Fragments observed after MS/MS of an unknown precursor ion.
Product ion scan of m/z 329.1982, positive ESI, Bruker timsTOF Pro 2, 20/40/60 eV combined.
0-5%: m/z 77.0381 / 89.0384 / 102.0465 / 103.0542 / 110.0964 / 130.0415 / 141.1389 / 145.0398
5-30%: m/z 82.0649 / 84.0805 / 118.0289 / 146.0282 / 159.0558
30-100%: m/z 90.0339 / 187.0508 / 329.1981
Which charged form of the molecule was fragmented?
[M+H]+
State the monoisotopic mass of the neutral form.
328.1899
Best-matching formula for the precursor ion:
C18H25N4O2+
Peak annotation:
187.0508 C10H7N2O2+, 159.0558 C9H7N2O+, 84.0805 C5H10N+
Deduce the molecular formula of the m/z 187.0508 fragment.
C10H7N2O2+
Neutral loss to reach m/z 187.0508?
C8H18N2
Substructure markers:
77.0381 = phenyl
MolecularFormula:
C18H24N4O2
What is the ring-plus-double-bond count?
9
What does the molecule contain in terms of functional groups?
amide, tertiary amine, benzene ring, pyrrolidine
Please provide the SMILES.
CCCN(C(=O)c1ccc(-c2nnc(C)o2)cc1)C1CCN(C)C1
